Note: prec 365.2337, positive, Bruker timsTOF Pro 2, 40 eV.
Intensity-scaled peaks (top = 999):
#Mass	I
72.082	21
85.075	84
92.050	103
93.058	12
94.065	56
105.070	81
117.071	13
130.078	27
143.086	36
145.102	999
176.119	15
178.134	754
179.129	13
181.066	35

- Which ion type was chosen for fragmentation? [M+H]+
- Exact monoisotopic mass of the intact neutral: 364.2263
- Deduce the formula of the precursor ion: C22H29N4O+
- Deduce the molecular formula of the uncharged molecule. C22H28N4O
- Substructures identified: tertiary amine; urea; benzene ring; pyridine; piperazine
- SMILES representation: c1ccncc1CN1CCN(C(=O)NC2CCCc3ccc(C)cc32)CC1
